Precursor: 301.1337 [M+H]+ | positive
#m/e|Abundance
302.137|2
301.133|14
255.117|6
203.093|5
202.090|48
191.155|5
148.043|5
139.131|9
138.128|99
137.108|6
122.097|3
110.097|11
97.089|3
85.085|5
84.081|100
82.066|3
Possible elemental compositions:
C12H18ClFN6 (-0.4 ppm), C12H20N4O3S (+2.7 ppm), C9H18F2N4O5 (+6.3 ppm), C15H22FO3P (-8.8 ppm); 36 CHNOPSFCl formulas within 10 ppm
Assigned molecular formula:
C12H20N4O3S
Functional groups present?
alcohol; sulfonamide; piperidine
Structure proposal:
O=S(=O)(CC1CC1)N1CCCC(n2cc(CO)nn2)C1
Which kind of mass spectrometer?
Bruker timsTOF Pro 2
CE:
stepped 20/40/60 eV
Collision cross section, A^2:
166.7
